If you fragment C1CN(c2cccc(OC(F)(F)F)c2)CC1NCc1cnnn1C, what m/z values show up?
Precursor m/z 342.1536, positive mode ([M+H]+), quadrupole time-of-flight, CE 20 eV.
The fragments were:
mass <- c(82.0656, 84.0562, 97.0764, 125.1079, 204.0635, 228.0633, 230.0789, 243.0742, 246.0978, 256.0942, 257.0905, 259.1056, 283.1057, 286.1165, 314.1475, 342.1537)
abundance <- c(3, 13, 3, 11, 4, 23, 4, 11, 6, 3, 3, 10, 16, 3, 3, 100)
